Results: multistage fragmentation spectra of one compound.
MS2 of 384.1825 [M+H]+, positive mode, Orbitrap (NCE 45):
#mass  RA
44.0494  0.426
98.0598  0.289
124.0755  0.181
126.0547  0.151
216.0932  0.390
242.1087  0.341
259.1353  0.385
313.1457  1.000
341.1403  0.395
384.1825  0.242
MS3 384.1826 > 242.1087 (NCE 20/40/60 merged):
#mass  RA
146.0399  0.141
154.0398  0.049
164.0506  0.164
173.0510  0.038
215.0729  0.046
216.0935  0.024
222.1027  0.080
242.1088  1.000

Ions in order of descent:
C20H23FN5O2+ -(C6H10N2O2)-> C14H13FN3+
1. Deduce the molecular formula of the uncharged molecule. C20H22FN5O2
2. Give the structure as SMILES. c1nc(-c2ccccc2)c(F)c(N2CCN(C(=O)C3CC(=O)N(C)C3)CC2)n1
3. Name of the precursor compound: 4-[4-(5-Fluoro-6-phenylpyrimidin-4-yl)piperazine-1-carbonyl]-1-methylpyrrolidin-2-one
